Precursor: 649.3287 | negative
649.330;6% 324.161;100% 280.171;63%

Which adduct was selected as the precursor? [2M-H]-. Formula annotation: C20H23NO3. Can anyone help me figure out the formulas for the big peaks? 324.161 C20H22NO3-; 280.171 C19H22NO-. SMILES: Cc1ccccc1CC(C)(C)NC(=O)c1cccc(CC(=O)O)c1. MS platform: Bruker timsTOF Pro 2. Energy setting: 20 eV. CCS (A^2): 252.8.
